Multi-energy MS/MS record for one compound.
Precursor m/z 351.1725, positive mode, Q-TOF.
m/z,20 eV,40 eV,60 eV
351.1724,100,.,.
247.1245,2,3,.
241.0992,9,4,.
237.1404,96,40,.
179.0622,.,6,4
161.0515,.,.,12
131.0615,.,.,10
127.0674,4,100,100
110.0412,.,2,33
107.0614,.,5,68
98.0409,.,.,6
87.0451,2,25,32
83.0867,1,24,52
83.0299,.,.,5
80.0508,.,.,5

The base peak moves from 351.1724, C18H24FN2O4+, at the lowest energy to 127.0674, C6H8FN2+, at the highest.
By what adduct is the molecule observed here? [M+H]+. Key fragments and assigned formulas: 237.1404 C13H18FN2O+, 161.0515 C9H6FN2+, 127.0674 C6H8FN2+, 110.0412 C6H5FN+, 87.0451 C4H7O2+, 83.0867 C6H11+. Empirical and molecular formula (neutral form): C18H23FN2O4. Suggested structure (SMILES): O=C(Nc1cc(NC(=O)C2COCCO2)ccc1F)C1CCCCC1. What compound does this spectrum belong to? N-(3-cyclohexaneamido-4-fluorophenyl)-1,4-dioxane-2-carboxamide.
